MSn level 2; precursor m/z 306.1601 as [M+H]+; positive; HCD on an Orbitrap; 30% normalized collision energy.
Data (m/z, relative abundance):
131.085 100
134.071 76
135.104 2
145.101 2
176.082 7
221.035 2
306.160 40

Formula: C19H19N3O
Smiles: Cc1cccnc1-c1noc(CC2CCCc3ccccc32)n1
